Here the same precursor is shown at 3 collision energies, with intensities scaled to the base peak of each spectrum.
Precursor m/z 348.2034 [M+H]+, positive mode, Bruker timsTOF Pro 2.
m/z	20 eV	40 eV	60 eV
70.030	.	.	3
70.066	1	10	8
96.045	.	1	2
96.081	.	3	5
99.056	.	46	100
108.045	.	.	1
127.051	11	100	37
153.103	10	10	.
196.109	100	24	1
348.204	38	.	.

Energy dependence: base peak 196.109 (C9H14N3O2+) at low CE -> 99.056 (C4H7N2O+) at high CE.
Major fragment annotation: 196.109 C9H14N3O2+; 153.103 C8H13N2O+; 127.051 C5H7N2O2+; 99.056 C4H7N2O+
Formula: C17H25N5O3
Resolved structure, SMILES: CN(C)Cc1cc(OC2CCN(CCN3C(=O)CNC3=O)C2)ccn1
Which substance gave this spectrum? 3-{2-[3-({2-[(dimethylamino)methyl]pyridin-4-yl}oxy)pyrrolidin-1-yl]ethyl}imidazolidine-2,4-dione
